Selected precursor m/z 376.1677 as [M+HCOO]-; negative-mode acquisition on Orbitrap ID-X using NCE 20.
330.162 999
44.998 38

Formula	C18H22FN3O2
Fragments	330.162 C18H21FN3O2-
Smiles	N1(CCc2c[nH]c3ccc(F)cc23)CC(C(=O)NC(C)C)CC1=O
Name	1-[2-(5-fluoro-1H-indol-3-yl)ethyl]-5-oxo-N-(propan-2-yl)pyrrolidine-3-carboxamide
